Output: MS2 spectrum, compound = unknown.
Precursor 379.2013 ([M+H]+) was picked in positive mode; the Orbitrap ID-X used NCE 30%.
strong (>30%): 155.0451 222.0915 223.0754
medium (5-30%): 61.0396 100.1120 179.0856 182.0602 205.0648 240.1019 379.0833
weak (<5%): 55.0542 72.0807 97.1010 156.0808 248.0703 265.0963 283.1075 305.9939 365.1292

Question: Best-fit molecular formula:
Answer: C23H26N2O3
Question: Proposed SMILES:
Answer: c1ccc2cccc(C3NC(=O)NC(C)=C3C(=O)OC3CCCCCC3)c2c1
